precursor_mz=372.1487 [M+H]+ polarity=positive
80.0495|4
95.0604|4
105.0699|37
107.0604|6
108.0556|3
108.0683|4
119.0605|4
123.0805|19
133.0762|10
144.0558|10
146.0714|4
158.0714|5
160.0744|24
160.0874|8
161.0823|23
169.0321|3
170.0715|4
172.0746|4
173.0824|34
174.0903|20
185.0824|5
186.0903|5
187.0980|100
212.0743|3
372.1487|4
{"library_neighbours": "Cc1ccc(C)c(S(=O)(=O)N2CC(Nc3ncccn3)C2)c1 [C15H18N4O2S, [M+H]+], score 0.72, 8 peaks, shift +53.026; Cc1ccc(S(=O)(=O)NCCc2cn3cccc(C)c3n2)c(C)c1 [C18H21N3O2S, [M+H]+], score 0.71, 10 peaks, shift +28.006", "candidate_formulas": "C18H21N5O2S (-0.5 ppm), C16H23FN3O4P (+1.1 ppm), C16H15F2N9 (-1.1 ppm), C26H17N3 (-2.2 ppm), C17H25NO6S (+3.1 ppm); 38 CHNOPSFCl formulas within 5 ppm", "formula": "C18H21N5O2S", "smiles": "Cc1ccc(C)c(S(=O)(=O)NCCNc2ccc(-n3cccc3)nn2)c1", "name": "N-(2-((6-(1H-pyrrol-1-yl)pyridazin-3-yl)amino)ethyl)-2,5-dimethylbenzenesulfonamide", "instrument": "Orbitrap ID-X", "collision_energy": "45% (normalized)"}
